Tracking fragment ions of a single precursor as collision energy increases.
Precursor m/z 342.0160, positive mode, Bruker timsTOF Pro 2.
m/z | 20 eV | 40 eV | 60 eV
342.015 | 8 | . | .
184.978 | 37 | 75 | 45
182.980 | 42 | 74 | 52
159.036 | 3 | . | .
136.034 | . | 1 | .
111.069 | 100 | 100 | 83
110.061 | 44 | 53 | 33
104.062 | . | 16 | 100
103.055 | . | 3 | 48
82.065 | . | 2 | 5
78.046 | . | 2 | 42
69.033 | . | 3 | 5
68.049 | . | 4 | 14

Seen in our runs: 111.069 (C6H9NO+) tops the low-energy scan, 104.062 (C8H8+) tops the high-energy scan.
adduct	[M+H]+
fragments	182.980 C8H8Br+, 111.069 C6H9NO+, 110.061 C6H8NO+, 104.062 C8H8+, 103.055 C8H7+, 68.049 C4H6N+
formula	C14H16BrNO2S
smiles	Cc1cc(Br)ccc1CS(=O)Cc1nc(C)c(C)o1
